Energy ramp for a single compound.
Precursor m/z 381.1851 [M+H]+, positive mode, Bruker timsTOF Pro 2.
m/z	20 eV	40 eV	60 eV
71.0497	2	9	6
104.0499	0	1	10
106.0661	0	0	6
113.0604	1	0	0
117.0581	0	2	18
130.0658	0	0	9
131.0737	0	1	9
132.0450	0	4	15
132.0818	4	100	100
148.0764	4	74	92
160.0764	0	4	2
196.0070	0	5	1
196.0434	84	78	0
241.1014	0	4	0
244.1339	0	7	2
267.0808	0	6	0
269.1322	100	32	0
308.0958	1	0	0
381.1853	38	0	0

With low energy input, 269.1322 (C13H21N2O2S+) is the prominent product ion; with high energy input, 132.0818 (C9H10N+) is.
Formula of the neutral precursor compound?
C19H28N2O4S
2D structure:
CCN(CC)S(=O)(=O)c1ccc2c(c1)CCCN2C(=O)CC1CCCO1
